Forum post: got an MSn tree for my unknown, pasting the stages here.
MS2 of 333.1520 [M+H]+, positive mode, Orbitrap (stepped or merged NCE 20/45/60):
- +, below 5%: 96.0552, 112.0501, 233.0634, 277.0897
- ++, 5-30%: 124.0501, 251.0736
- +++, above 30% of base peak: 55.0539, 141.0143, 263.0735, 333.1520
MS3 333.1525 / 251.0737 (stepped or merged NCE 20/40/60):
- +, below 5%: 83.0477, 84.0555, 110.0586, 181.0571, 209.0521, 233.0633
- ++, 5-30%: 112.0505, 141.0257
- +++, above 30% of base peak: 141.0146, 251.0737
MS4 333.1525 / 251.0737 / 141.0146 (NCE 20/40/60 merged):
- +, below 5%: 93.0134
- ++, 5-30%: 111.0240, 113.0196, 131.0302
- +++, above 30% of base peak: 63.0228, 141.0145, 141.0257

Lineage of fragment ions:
C17H19F2N4O+, minus C6H10 gives C11H9F2N4O+, minus C4H6N4 gives C7H3F2O+
Formula: C17H18F2N4O
Smiles: C1CCCN(c2ncc(NC(=O)c3cc(F)ccc3F)cn2)CC1
Name: N-[2-(AZEPAN-1-YL)PYRIMIDIN-5-YL]-2,5-DIFLUOROBENZAMIDE
